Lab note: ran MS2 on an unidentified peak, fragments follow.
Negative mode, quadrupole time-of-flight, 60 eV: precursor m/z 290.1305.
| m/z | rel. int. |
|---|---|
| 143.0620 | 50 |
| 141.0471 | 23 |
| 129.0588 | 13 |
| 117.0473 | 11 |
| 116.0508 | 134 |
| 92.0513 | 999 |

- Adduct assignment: [M-H]-
- Based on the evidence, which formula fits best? C18H17N3O
- Any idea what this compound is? N-(2-ethylphenyl)-1-phenyl-1H-pyrazole-4-carboxamide
- Top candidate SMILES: CCc1ccccc1NC(=O)c1cnn(-c2ccccc2)c1
